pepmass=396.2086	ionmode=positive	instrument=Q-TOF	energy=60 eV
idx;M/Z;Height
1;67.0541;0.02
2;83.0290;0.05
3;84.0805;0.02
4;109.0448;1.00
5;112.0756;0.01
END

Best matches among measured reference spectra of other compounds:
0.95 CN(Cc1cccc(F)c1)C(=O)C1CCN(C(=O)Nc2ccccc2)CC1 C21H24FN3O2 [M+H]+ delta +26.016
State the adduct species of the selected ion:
[M+H]+
What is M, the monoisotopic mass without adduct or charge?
395.2009
Possible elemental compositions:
C23H26FN3O2 (+1.1 ppm), C15H33N5O3S2 (-2.9 ppm), C23H29N3OS (-4.6 ppm), C16H31FN3O5P (+7.1 ppm); 65 CHNOPSFCl formulas within 10 ppm
Formula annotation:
C23H26FN3O2
Looking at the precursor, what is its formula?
C23H27FN3O2+
Exercise: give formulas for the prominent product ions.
109.0448 C7H6F+
Key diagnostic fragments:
109.0448 = fluorobenzyl
Output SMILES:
O=C(Nc1ccccc1)N1CCC(C(=O)N(Cc2ccc(F)cc2)C2CC2)CC1
Library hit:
N4-cyclopropyl-N4-[(4-fluorophenyl)methyl]-N1-phenylpiperidine-1,4-dicarboxamide
